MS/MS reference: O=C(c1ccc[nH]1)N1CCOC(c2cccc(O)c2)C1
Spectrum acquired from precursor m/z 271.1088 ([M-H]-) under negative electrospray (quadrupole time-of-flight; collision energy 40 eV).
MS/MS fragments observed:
# mz	Height
110.025	51
121.030	92
133.066	39
135.046	100
144.045	71
148.076	35
160.076	46
178.088	59
